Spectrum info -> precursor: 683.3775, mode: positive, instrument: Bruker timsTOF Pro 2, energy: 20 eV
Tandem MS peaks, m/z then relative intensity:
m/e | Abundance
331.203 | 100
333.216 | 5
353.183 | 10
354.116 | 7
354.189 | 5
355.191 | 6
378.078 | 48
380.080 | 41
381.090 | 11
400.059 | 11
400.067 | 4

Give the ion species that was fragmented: [2M+Na]+. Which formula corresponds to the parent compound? C19H26N2O3.
